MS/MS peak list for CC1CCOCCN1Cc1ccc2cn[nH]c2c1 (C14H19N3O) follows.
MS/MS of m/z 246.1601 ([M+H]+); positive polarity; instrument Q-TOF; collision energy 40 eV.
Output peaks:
large, 30-100%: 131.061
medium, 5-30%: 77.039; 103.054; 104.050
small, 0-5%: 116.108
CCS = 157.8
